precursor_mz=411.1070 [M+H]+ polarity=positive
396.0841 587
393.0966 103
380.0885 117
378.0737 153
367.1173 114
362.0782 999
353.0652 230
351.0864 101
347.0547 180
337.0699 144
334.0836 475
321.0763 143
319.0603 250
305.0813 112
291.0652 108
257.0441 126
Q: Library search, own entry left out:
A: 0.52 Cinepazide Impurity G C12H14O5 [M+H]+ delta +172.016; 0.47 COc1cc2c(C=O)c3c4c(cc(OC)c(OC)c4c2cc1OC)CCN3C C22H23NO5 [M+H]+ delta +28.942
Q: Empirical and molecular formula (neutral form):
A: C22H18O8
Q: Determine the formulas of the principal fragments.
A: 396.0841 C21H16O8+; 362.0782 C21H14O6+; 334.0836 C20H14O5+
Q: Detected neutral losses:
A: CH3 (a methyl radical) to 396.0841
Q: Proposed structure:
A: COc1cc(-c2c3c(c(O)c4cc5c(cc24)OCO5)COC3=O)cc(OC)c1OC
Q: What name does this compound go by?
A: Dehydropodophyllotoxin
Q: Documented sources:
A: Hernandia ovigera, Hernandia guianensis, among others
Q: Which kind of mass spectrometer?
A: Orbitrap ID-X
Q: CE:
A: NCE 45
